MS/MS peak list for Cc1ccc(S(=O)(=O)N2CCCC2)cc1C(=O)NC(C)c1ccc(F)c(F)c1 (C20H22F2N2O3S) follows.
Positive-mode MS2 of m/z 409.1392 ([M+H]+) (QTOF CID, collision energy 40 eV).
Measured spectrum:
| m/z | rel. int. |
|---|---|
| 269.0958 | 71 |
| 248.0882 | 111 |
| 198.0222 | 88 |
| 141.0514 | 999 |
| 134.0606 | 310 |
| 117.0336 | 80 |
| 106.0657 | 93 |
| 70.0651 | 267 |
